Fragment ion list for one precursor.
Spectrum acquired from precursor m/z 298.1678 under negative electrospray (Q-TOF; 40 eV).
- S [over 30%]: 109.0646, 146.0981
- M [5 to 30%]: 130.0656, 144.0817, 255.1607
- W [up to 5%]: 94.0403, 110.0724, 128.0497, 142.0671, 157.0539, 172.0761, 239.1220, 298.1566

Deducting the [M-H]- adduct from the precursor gives 298.1678 + 1.0073 = 299.1751 Da.
17 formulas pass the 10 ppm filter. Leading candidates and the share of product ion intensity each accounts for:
C16H21N5O +1.6 ppm, 99%
C13H22FN5O2 -2.3 ppm, 97%
C14H26N3O2P -4.0 ppm, 96%
C9H26N5O4P +9.5 ppm, 87%
Fragment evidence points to C16H21N5O; deviation +1.6 ppm, 9 rings plus double bonds.
Top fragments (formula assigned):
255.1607 C15H19N4-, loss of isocyanic acid (CHNO)
146.0981 C10H12N-, loss of C6H8N4O
144.0817 C10H10N-, loss of C6H10N4O
130.0656 C9H8N-, loss of C7H12N4O
128.0497 C9H6N-, loss of C7H14N4O
110.0724 C5H8N3-, loss of C11H12N2O
94.0403 C4H4N3-, loss of C12H16N2O
Bond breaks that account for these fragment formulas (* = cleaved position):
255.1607 *C1CC(C)N(Cc2n[nH]c(CC)n2)c2ccccc21
146.0981 *C1CC(C)N(*)c2ccccc21
144.0817 *C1CC(C)N(*)c2ccccc21
110.0724 *Cc1n[nH]c(CC)n1
Assigned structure CCc1nc(CN2c3ccccc3C(C(N)=O)CC2C)n[nH]1; molecular formula C16H21N5O.
